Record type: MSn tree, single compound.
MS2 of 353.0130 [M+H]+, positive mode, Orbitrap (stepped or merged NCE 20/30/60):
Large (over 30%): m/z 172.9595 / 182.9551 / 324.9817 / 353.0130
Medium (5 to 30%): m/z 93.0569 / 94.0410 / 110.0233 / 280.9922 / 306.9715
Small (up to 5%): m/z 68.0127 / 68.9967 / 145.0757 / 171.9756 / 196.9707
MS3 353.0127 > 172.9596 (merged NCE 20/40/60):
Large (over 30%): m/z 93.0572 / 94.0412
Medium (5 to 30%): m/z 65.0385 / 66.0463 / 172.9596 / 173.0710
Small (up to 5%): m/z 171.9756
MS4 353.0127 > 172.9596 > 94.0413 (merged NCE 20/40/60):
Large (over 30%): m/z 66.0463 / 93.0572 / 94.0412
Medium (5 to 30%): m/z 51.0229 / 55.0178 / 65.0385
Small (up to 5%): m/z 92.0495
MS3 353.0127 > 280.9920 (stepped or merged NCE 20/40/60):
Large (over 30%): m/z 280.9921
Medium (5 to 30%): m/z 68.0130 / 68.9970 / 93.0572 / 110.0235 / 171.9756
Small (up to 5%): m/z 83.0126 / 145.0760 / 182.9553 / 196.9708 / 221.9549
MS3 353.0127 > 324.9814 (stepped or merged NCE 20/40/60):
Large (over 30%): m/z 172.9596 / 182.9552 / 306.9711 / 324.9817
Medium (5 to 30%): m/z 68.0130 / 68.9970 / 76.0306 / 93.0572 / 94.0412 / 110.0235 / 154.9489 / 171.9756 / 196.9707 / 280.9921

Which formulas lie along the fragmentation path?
C14H14BrN2O4+ -(C3H4O2)-> C11H10BrN2O2+
C14H14BrN2O4+ -(C2H4)-> C12H10BrN2O4+
Q: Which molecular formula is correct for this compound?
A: C14H13BrN2O4
Q: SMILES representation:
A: CCOC(=O)c1nn(-c2cccc(Br)c2)c(=O)cc1OC
